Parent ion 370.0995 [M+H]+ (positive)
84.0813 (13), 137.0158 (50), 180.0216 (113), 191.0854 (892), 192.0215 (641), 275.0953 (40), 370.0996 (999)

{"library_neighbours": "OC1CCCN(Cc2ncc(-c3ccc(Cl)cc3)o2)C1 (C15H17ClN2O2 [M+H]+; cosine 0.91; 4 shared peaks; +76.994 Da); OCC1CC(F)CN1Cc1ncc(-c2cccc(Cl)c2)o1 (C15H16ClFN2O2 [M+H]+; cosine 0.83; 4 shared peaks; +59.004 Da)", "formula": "C16H20ClN3O3S", "groups": "tertiary amine, sulfonamide, benzene ring, piperidine, aryl chloride", "name": "N-(1-{[5-(2-chlorophenyl)-1,3-oxazol-2-yl]methyl}piperidin-3-yl)methanesulfonamide", "smiles": "CS(=O)(=O)NC1CCCN(Cc2ncc(-c3ccccc3Cl)o2)C1", "instrument": "Bruker timsTOF Pro 2", "collision_energy": "20 eV", "ccs": "185.1"}
